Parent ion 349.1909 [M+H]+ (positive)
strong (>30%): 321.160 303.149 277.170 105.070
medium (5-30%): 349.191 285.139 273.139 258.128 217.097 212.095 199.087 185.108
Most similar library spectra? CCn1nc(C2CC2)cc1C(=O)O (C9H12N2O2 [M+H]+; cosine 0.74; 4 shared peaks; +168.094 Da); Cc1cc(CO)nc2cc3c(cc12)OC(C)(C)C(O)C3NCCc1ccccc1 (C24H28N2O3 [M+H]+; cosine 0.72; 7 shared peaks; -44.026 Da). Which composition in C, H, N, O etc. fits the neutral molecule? C22H24N2O2. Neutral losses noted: C2H4 (ethylene) to 321.160; C2H6O (ethanol) to 303.149. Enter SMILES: CCOC(=O)c1cnc2c(C)cc(C)cc2c1NCCc1ccccc1. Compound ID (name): ethyl 6,8-dimethyl-4-[(2-phenylethyl)amino]quinoline-3-carboxylate. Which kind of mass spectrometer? Orbitrap ID-X. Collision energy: NCE 45%.
